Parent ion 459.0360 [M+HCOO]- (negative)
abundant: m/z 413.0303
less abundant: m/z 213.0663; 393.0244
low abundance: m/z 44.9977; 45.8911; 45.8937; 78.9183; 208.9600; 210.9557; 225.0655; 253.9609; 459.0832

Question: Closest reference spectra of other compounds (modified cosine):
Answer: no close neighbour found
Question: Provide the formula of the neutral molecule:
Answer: C20H16BrFN2O2
Question: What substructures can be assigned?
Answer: amide; benzene ring; pyridine; aryl fluoride; aryl bromide
Question: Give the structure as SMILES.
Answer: Brc1ccc(C2CC2NC(=O)c2cn(C)c(=O)c3ccccc23)cc1F
Question: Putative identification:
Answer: N-[(1R,2S)-2-(4-bromo-3-fluorophenyl)cyclopropyl]-2-methyl-1-oxo-1,2-dihydroisoquinoline-4-carboxamide
Question: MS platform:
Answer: Orbitrap ID-X
Question: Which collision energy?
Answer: NCE 15
